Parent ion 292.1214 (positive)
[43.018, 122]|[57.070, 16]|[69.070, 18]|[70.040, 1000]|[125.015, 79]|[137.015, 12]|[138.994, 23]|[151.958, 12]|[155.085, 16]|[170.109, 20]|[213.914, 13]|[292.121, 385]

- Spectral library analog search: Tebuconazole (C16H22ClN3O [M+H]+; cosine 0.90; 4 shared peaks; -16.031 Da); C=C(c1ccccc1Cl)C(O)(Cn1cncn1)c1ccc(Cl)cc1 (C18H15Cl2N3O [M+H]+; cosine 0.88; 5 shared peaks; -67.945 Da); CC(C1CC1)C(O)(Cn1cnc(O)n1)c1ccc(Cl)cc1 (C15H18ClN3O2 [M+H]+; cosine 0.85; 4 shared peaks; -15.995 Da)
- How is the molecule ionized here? [M+H]+
- Which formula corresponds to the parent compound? C15H18ClN3O
- Which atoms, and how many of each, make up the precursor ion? C15H19ClN3O+
- Please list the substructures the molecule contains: alcohol; benzene ring; aryl chloride
- Write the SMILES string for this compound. CC(C)(C)C(O)C(=Cc1ccc(Cl)cc1)n1cncn1
- Give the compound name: Uniconazole
- Which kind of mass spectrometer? Orbitrap ID-X
- CE: NCE 20/30/45/60 merged
